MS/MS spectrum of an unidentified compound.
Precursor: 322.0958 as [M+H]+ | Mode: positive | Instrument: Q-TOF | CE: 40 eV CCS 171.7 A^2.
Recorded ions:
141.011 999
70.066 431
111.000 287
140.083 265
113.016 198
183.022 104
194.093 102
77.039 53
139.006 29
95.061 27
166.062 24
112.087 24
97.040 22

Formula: C15H16ClN3O3
Smiles: O=C(CCOc1cccc(Cl)c1)N1CCCC1c1ncon1
